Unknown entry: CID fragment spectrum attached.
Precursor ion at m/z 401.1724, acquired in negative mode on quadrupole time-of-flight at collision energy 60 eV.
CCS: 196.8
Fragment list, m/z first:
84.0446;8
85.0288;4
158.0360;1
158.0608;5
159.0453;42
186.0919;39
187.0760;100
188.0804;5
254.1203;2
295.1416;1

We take [M+HCOO]-, so the intact neutral weighs 401.1724 - 44.9982 = 356.1742 Da.
formula_candidates=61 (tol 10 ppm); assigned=C20H24N2O4; error=+1.7 ppm; rdbe=10
Main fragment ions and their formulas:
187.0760 C12H11O2-, loss of C9H14N2O4
186.0919 C12H12NO-, loss of C9H13NO5
159.0453 C10H7O2-, loss of C11H18N2O4
158.0608 C10H8NO-, loss of C11H17NO5
85.0288 C4H5O2-, loss of C17H20N2O4
84.0446 C4H6NO-, loss of C17H19NO5
Candidate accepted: O=C(COc1ccc2oc3c(c2c1)CCCC3)NCCNC(=O)C1CC1, C20H24N2O4.
